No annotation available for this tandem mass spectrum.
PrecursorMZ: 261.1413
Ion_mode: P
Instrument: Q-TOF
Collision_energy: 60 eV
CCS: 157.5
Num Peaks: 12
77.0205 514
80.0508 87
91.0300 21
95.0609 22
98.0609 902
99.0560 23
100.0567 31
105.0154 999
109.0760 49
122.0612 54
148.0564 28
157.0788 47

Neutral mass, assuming [M+H]+: 261.1413 - 1.0073 = 260.1340 Da.
10 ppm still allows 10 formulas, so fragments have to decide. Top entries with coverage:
C12H18F2N2O2 +1.5 ppm, 100%
C15H17FN2O +5.9 ppm, 81%
C12H21FN2OS -7.1 ppm, 80%
For C12H18F2N2O2, m/z 77.0205 corresponds to C3H3F2+; C15H17FN2O offers no such fragment.
C12H18F2N2O2 explains the most fragment signal, so it is taken as the formula (+1.5 ppm, 4 rings plus double bonds).
Annotated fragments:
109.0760 C6H9N2+, loss of C6H10F2O2
105.0154 C4H3F2O+, loss of C8H16N2O
100.0567 C5H7FN+, loss of C7H12FNO2
98.0609 C5H8NO+, loss of C7H11F2NO
77.0205 C3H3F2+, loss of C9H16N2O2
Proposed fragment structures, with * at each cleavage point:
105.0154 *C(=O)C1CC1(F)F
77.0205 *C1CC1(F)F
Identification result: 4-(2,2-difluorocyclopropanecarbonyl)-3-(2-methylpropyl)piperazin-2-one (C12H18F2N2O2) with SMILES CC(C)CC1C(=O)NCCN1C(=O)C1CC1(F)F.
